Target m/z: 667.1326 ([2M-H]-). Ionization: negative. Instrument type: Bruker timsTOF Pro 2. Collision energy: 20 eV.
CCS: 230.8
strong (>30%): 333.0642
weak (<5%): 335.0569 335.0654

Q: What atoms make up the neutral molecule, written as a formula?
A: C12H13F3N4O2S
Q: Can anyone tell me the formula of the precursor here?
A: C24H25F6N8O4S2-
Q: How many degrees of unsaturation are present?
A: 7
